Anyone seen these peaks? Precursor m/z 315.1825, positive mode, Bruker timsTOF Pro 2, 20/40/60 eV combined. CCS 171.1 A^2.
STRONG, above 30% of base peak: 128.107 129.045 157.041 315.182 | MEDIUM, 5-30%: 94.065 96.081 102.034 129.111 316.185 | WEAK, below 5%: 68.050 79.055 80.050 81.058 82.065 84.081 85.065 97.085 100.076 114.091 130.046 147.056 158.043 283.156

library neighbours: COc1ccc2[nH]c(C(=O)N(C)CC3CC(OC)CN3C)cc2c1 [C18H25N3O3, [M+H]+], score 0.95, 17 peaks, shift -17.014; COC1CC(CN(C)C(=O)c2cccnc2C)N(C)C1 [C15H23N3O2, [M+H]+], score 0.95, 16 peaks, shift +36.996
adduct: [M+H]+
candidate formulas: C10H22N10S (+0.8 ppm), C17H22N4O2 (+3.0 ppm), C12H22F4N4O (+7.2 ppm), C10H19FN10O (+7.9 ppm); 28 CHNOPSFCl formulas within 10 ppm
formula: C17H22N4O2
smiles: COC1CC(CN(C)C(=O)c2cccc3nccnc23)N(C)C1
